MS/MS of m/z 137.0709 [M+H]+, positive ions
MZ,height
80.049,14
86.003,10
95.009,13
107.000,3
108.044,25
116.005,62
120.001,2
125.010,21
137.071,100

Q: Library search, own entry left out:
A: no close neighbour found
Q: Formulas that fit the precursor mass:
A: C7H8N2O (-0.3 ppm)
Q: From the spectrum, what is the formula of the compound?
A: C7H8N2O
Q: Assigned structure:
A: CNC(=O)c1cccnc1
Q: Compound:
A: N-Methylnicotinamide
Q: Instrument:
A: Orbitrap ID-X
Q: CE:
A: NCE 20
